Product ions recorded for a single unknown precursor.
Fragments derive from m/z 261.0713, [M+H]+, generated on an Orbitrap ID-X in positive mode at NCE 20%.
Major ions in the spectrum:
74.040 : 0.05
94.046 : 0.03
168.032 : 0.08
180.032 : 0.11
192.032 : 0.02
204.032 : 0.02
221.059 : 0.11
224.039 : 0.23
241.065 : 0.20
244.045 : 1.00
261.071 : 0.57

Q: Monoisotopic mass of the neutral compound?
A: 260.0640
Q: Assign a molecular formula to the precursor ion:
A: C10H12ClF2N4+
Q: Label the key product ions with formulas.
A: 244.045 C10H9ClF2N3+, 241.065 C10H11ClFN4+, 224.039 C10H8ClFN3+, 221.059 C10H10ClN4+, 180.032 C8H7ClN3+, 168.032 C7H7ClN3+, 74.040 C3H5FN+
Q: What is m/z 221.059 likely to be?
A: C10H10ClN4+
Q: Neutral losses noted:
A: H3N (ammonia) to 244.045; FH (hydrogen fluoride) to 241.065
Q: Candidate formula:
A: C10H11ClF2N4
Q: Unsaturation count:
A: 6
Q: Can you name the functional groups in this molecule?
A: primary amine, aniline nitrogen, nitrile, pyridine, aryl chloride
Q: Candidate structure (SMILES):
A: FC(F)(CN)CNc1nc(C)c(C#N)cc1Cl
